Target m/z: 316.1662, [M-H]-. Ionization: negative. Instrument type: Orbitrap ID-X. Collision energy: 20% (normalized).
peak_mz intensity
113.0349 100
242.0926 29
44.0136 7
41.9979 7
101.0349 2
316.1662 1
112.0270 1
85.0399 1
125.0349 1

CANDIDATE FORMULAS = C13H27F3NO2P (+1.0 ppm), C17H23N3O3 (-1.5 ppm), C17H26ClF2N (+4.1 ppm); 13 CHNOPSFCl formulas within 5 ppm
FORMULA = C17H23N3O3
RDBE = 8
SMILES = CNC(=O)C(Cc1c[nH]c2ccccc12)NC(=O)OC(C)(C)C
